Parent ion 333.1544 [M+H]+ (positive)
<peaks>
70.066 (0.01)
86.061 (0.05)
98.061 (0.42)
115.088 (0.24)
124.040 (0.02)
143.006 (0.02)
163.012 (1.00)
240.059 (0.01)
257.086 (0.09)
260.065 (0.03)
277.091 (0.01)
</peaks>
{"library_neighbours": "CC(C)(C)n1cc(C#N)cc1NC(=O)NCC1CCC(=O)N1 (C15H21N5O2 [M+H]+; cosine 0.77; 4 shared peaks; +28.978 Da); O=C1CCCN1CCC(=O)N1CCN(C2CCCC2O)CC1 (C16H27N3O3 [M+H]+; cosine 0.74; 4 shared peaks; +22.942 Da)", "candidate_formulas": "C11H21ClN8O2 (-1.4 ppm), C13H24ClF3N2O2 (-2.2 ppm), C14H19F3N4O2 (+3.4 ppm), C12H27F2N2O2PS (-8.3 ppm), C9H22F2N6O3S (+8.8 ppm); 48 CHNOPSFCl formulas within 10 ppm", "formula": "C14H19F3N4O2", "groups": "amide, pyrrolidine, pyrazole, trifluoromethyl", "smiles": "CC(C)(C)n1ncc(C(=O)N2CCC(C(N)=O)C2)c1C(F)(F)F", "instrument": "Bruker timsTOF Pro 2", "collision_energy": "40 eV", "ccs": "171.2"}
